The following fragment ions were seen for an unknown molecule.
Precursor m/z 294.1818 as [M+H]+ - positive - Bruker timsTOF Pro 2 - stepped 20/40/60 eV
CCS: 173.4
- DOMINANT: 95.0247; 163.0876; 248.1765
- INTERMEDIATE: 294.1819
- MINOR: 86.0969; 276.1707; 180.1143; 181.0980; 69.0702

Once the [M+H]+ adduct is accounted for, M = 294.1818 - 1.0073 = 293.1745 Da.
Mass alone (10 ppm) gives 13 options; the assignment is C15H23N3O3, error +2.0 ppm, RDBE 6.
With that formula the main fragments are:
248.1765 C14H22N3O+, loss of formic acid (or H2O + CO) (CH2O2)
163.0876 C9H11N2O+, loss of C6H13NO2
95.0247 C4H3N2O+, loss of C11H21NO2
86.0969 C5H12N+, loss of C10H12N2O3; leucine/isoleucine immonium
Matched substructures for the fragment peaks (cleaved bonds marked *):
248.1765 *C(CC(C)C)NC(=O)c1ccn(C2CCCC2)n1
163.0876 *C(=O)c1ccn(C2CCCC2)n1
95.0247 *C(=O)c1ccn(*)n1
86.0969 *NC(*)CC(C)C
In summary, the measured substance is CC(C)CC(NC(=O)c1ccn(C2CCCC2)n1)C(=O)O, of composition C15H23N3O3.
